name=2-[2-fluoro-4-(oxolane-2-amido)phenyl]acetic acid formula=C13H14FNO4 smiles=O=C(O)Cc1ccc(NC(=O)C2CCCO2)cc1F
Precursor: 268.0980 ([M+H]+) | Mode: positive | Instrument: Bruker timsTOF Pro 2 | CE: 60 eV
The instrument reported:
107.030 999 C7H4F+
71.050 900 C4H7O+
77.039 796
124.056 718 C7H7FN+
126.036 503
97.045 400 C6H6F+
104.049 213 C7H6N+
95.030 186 C6H4F+
161.064 128 C10H8FN+
106.029 125
80.014 120
162.070 115
